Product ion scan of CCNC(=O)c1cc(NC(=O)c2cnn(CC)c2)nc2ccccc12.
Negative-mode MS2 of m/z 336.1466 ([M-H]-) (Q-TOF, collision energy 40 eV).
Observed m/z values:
mass: 67.0308; int: 15.8; annotation: C3H3N2-
mass: 95.0618; int: 14.1; annotation: C5H7N2-
mass: 143.0617; int: 100.0; annotation: C9H7N2-
mass: 169.0410; int: 6.1; annotation: C10H5N2O-
mass: 214.0996; int: 20.3; annotation: C12H12N3O-
mass: 235.0626; int: 2.6; annotation: C13H7N4O-
mass: 237.0797; int: 6.6; annotation: C13H9N4O-
CCS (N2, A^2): 191.3
